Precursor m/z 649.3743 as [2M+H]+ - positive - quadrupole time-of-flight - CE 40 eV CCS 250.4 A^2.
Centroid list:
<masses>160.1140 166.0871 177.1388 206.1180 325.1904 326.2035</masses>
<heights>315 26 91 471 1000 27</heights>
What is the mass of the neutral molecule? 324.1838
Give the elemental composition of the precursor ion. C40H49N4O4+
Fragmentation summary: 325.1904 C20H25N2O2+; 206.1180 C12H16NO2+; 177.1388 C11H17N2+; 160.1140 C11H14N+
Which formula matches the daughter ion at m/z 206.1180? C12H16NO2+
What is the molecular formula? C20H24N2O2
RDBE: 10
Detected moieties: amide, phenol, aniline nitrogen, benzene ring
Elucidated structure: CC1CN(C)c2ccccc2CN1C(=O)CCc1ccc(O)cc1
